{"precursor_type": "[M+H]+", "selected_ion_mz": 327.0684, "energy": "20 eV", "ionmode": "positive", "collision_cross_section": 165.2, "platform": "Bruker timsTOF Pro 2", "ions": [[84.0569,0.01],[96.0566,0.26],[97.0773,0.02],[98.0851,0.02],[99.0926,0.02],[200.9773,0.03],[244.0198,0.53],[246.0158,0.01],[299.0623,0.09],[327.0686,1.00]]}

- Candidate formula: C13H15ClN4O2S
- Identify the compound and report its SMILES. CN(Cc1cnnn1C)C1CS(=O)(=O)c2ccc(Cl)cc21
